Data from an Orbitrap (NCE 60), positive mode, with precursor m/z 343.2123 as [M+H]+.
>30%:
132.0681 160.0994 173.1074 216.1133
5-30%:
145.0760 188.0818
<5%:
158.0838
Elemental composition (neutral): C19H26N4O2. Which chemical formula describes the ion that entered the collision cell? C19H27N4O2+. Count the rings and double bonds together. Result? 9. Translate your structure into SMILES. CCn1c(CCNC(=O)N2CCC3(CCO3)CC2)nc2ccccc21.
